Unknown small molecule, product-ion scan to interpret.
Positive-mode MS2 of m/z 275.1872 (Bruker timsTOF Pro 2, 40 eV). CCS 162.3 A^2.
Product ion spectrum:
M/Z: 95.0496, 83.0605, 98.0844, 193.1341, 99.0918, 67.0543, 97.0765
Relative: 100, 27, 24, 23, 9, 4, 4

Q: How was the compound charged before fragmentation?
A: [M+H]+
Q: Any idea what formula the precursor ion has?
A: C15H23N4O+
Q: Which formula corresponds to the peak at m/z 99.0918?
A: C5H11N2+
Q: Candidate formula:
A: C15H22N4O
Q: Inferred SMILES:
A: CN1CCN(C(=O)C2=CCCC2)CC1c1nccn1C
